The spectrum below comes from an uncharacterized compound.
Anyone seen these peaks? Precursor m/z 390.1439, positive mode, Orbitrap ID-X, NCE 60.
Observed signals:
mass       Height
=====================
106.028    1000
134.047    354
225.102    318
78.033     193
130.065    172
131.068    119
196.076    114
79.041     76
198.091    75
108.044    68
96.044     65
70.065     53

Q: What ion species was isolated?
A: [M+H]+
Q: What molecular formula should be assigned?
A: C22H19N3O4
Q: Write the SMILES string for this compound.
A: O=C(NC(Cc1ccccc1)C(=O)Nc1ccc2c(c1)OCO2)c1cccnc1
